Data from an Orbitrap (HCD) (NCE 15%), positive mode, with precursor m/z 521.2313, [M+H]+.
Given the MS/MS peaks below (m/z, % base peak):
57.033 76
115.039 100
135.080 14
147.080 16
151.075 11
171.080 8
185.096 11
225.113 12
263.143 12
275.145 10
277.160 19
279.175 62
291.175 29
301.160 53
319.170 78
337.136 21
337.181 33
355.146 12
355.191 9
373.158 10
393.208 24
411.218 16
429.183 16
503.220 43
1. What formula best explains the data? C28H37ClO7
2. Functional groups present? ester; ketone; alcohol; steroid-type tetracycle
3. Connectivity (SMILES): CCC(=O)OCC(=O)C1(OC(=O)CC)C(C)CC2C3CCC4=CC(=O)C=CC4(C)C3(Cl)C(O)CC21C
4. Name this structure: Beclomethasone dipropionate
